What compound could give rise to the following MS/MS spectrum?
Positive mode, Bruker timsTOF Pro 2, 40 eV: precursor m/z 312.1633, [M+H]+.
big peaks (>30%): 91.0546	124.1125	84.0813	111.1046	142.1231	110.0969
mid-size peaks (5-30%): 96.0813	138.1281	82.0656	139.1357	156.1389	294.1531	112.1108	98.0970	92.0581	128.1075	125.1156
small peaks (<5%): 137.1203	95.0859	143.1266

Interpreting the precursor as [M+H]+ gives M = 312.1633 - 1.0073, i.e. 311.1560 Da.
Accurate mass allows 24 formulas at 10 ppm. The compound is C16H25NO3S (+1.6 ppm, 5 rings plus double bonds).
Annotated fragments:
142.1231 C8H16NO+, loss of C8H10O2S
138.1281 C9H16N+, loss of C7H10O3S
124.1125 C8H14N+, loss of C8H12O3S
111.1046 C7H13N+, loss of C9H13O3S
110.0969 C7H12N+, loss of C9H14O3S
96.0813 C6H10N+, loss of C10H16O3S
91.0546 C7H7+, loss of C9H19NO3S; benzyl/tropylium
84.0813 C5H10N+, loss of C11H16O3S; tetrahydropyridinium (piperidine type)
82.0656 C5H8N+, loss of C11H18O3S
Final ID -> C1CCN(CCS(=O)(=O)Cc2ccccc2)C(C(C)O)C1 | C16H25NO3S
